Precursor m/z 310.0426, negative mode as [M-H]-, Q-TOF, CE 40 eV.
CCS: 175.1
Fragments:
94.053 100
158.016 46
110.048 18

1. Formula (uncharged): C13H14ClN3O2S
2. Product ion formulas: 94.053 C5H6N2-
3. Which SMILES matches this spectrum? c1ccc2c(c1Cl)CCN2S(=O)(=O)c1c(C)n[nH]c1C
